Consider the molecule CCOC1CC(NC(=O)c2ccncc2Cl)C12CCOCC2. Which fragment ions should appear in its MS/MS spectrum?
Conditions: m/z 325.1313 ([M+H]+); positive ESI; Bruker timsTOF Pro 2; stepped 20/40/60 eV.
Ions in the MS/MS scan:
78.0345 (8%)(C5H4N+) 92.0500 (7%)(C6H6N+) 93.0704 (6%)(C7H9+) 95.0859 (4%)(C7H11+) 105.0703 (7%)(C8H9+) 113.0029 (13%) 114.0109 (24%)(C5H5ClN+) 119.0607 (100%)(C7H7N2+) 123.0808 (14%)(C8H11O+) 128.0265 (31%) 139.9901 (13%)(C6H3ClNO+) 155.0373 (53%)(C7H8ClN2+) 157.0169 (22%)(C6H6ClN2O+) 183.0325 (17%)(C8H8ClN2O+) 279.0904 (4%)(C14H16ClN2O2+) 325.1317 (95%)(C16H22ClN2O3+)
